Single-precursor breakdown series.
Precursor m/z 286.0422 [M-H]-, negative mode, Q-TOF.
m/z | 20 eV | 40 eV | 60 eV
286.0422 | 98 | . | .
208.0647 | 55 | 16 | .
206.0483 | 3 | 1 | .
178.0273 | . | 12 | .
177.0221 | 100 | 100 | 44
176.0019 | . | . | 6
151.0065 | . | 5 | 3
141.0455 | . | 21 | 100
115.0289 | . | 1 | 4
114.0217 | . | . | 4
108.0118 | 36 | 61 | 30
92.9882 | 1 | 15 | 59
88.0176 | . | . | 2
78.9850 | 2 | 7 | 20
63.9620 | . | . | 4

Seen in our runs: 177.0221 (C9H6ClN2-) tops the low-energy scan, 141.0455 (C9H5N2-) tops the high-energy scan.
- Write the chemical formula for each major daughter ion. 208.0647 C10H11ClN3-, 177.0221 C9H6ClN2-, 141.0455 C9H5N2-, 108.0118 C2H6NO2S-, 78.9850 CH3O2S-
- Elemental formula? C11H14ClN3O2S
- Tentative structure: CC(c1nc2cc(Cl)ccc2[nH]1)N(C)S(C)(=O)=O
